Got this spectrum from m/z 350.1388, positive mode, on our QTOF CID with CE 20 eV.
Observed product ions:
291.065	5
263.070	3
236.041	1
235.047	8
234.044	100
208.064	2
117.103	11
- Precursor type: [M+H]+
- What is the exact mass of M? 349.1306
- Looking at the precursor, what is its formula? C16H21ClN5O2+
- Determine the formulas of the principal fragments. 291.065 C13H12ClN4O2+; 263.070 C12H12ClN4O+; 234.044 C11H9ClN3O+; 117.103 C5H13N2O+
- Can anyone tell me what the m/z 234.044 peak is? C11H9ClN3O+
- Which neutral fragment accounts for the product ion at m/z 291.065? C3H9N
- Elemental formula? C16H20ClN5O2
- Rings/DBs: 9
- What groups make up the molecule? amide; urea; benzene ring; pyrazole; aryl chloride
- Which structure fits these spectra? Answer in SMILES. CCCNC(=O)CNC(=O)Nc1cc(C)n(-c2ccccc2Cl)n1
